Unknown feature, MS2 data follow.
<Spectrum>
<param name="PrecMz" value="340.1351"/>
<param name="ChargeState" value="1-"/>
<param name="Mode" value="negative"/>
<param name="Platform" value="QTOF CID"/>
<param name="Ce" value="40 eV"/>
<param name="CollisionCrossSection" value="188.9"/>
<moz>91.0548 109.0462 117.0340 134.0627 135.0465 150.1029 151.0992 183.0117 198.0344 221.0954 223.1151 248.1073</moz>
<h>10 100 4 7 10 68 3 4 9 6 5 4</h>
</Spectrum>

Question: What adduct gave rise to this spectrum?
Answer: [M-H]-
Question: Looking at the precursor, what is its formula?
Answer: C20H19FNO3-
Question: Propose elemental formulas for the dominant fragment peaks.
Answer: 248.1073 C17H14NO-, 117.0340 C8H5O-, 109.0462 C7H6F-, 91.0548 C7H7-
Question: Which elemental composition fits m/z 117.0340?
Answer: C8H5O-
Question: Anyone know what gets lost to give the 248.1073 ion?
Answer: C3H5FO2
Question: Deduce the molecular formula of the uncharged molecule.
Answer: C20H20FNO3
Question: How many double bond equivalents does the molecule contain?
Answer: 11
Question: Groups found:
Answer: carboxylic acid, amide, benzene ring, aryl fluoride
Question: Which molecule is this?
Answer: 2-[3-({1-[(3-fluorophenyl)methyl]cyclobutyl}carbamoyl)phenyl]acetic acid
Question: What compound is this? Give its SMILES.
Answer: O=C(O)Cc1cccc(C(=O)NC2(Cc3cccc(F)c3)CCC2)c1
